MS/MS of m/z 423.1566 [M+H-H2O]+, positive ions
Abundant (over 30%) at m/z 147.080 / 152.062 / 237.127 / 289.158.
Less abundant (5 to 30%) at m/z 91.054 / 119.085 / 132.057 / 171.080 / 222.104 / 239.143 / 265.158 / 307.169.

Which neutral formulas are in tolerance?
C21H29O8P (-0.3 ppm), C14H26F2N8O2S2 (+2.4 ppm), C21H27ClF2N4S (-3.2 ppm), C13H28ClF3N6O3S (+3.3 ppm); 115 CHNOPSFCl formulas within 5 ppm
Anyone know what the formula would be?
C21H29O8P
Parent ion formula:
C21H28O7P+
Annotate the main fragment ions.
307.169 C21H23O2+; 289.158 C21H21O+; 237.127 C17H17O+; 152.062 C12H8+; 147.080 C10H11O+
What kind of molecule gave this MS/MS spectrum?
Pregnane steroids
Top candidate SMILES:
OC1CC2(C)C(CCC2(O)C(=O)COP(=O)(O)O)C2CCC3=CC(=O)C=CC3(C)C12
Compound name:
Prednisolone phosphate
Which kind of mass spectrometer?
Orbitrap ID-X, MSn scans merged into one pseudo-MS2
Collision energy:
merged NCE 20/30/40/60
